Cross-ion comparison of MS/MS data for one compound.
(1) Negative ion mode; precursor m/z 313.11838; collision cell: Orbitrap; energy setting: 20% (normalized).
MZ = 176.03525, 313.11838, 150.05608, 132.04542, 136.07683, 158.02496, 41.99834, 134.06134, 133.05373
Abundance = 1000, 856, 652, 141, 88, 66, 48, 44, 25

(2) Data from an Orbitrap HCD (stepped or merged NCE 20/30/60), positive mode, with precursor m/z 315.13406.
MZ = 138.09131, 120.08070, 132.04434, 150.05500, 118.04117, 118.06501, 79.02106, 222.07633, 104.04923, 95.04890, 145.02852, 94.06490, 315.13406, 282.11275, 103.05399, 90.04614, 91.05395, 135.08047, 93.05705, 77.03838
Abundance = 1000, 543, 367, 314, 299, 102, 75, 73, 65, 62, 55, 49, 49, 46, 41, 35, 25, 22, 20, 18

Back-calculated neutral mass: 314.1257 from 313.11838 as [M-H]-; 314.1268 from 315.13406 as [M+H]+.
Elemental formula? C17H18N2O4. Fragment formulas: from the [M-H]- precursor, 176.03525 C9H6NO3-, 158.02496 C9H4NO2-, 150.05608 C8H8NO2-, 136.07683 C8H10NO-, 132.04542 C8H6NO-. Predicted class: Benzenoids > Benzene and substituted derivatives > Phenylacetamides. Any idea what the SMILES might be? c1cccc(N(CCO)C(=O)Cc2ccc(C(=O)NO)cc2)c1. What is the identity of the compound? HPOB.
